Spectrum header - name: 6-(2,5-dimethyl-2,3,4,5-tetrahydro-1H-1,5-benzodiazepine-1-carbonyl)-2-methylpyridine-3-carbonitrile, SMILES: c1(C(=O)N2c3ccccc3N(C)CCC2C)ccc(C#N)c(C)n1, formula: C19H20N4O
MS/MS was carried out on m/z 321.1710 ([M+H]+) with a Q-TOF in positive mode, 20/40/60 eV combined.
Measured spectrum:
> 30 % | 133.0766 [C8H9N2+],175.1235 [C11H15N2+],321.1716 [C19H21N4O+]
5–30 % | 117.0452 [C7H5N2+],119.0612 [C7H7N2+],147.0558 [C8H7N2O+],147.0923 [C9H11N2+],161.1079 [C10H13N2+],176.1306 [C11H16N2+],249.1139 [C15H13N4+],279.1245 [C16H15N4O+],303.1610 [C19H19N4+]
